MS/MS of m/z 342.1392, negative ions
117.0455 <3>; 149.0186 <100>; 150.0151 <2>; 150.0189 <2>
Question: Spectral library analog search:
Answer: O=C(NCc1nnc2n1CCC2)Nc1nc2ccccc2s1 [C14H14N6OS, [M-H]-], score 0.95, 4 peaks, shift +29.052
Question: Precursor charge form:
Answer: [M-H]-
Question: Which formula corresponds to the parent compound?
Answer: C17H21N5OS
Question: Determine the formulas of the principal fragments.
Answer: 149.0186 C7H5N2S-
Question: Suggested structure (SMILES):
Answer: CC(C)(C)C(Cn1ccnc1)NC(=O)Nc1nc2ccccc2s1
Question: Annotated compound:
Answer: 1-(1,3-benzothiazol-2-yl)-3-[1-(1H-imidazol-1-yl)-3,3-dimethylbutan-2-yl]urea
Question: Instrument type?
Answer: Bruker timsTOF Pro 2
Question: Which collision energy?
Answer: 60 eV
Question: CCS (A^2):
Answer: 196.1
